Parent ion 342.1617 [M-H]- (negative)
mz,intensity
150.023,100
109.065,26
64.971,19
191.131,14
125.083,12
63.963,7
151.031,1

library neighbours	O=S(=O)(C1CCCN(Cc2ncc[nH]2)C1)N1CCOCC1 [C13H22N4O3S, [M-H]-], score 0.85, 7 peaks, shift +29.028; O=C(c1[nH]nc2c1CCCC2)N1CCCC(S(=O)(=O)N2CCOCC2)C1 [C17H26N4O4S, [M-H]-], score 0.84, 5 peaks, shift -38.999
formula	C14H25N5O3S
fragments	191.131 C10H15N4-, 150.023 C4H8NO3S-, 125.083 C5H9N4-, 64.971 HO2S-, 63.963 O2S-
rdbe	5
groups	tertiary amine; sulfonamide; piperidine; morpholine
smiles	CCc1nc(CN2CCCC(S(=O)(=O)N3CCOCC3)C2)n[nH]1
name	4-({1-[(5-ethyl-1H-1,2,4-triazol-3-yl)methyl]piperidin-3-yl}sulfonyl)morpholine
instrument	Bruker timsTOF Pro 2
collision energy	40 eV
ccs	174.4
